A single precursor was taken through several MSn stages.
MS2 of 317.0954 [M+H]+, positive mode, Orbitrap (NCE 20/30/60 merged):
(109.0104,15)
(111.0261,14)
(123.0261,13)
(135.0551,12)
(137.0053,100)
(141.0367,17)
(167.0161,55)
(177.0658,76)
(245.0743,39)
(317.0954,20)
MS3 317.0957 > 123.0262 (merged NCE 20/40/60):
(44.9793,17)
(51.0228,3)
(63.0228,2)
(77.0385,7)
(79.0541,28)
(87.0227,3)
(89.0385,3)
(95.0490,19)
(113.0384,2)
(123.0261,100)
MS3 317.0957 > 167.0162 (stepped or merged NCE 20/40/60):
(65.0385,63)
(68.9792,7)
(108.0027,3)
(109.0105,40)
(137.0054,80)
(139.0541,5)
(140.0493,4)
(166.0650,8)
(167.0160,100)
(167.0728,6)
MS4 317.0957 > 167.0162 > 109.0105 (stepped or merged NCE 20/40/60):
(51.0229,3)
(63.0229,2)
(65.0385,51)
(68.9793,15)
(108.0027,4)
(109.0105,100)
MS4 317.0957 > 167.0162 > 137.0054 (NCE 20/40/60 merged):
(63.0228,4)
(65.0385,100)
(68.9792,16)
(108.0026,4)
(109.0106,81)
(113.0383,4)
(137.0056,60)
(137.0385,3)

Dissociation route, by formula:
C16H17N2O3S+ -(C9H10N2O3)-> C7H7S+
C16H17N2O3S+ -(C8H10N2O)-> C8H7O2S+ -(C2H2O2)-> C6H5S+
C16H17N2O3S+ -(C8H10N2O)-> C8H7O2S+ -(CH2O)-> C7H5OS+
{"formula": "C16H16N2O3S", "smiles": "CC(=O)Nc1cccc(NC(=O)c2cc3c(s2)CCOC3)c1", "name": "N-(3-acetamidophenyl)-4H,6H,7H-thieno[3,2-c]pyran-2-carboxamide"}
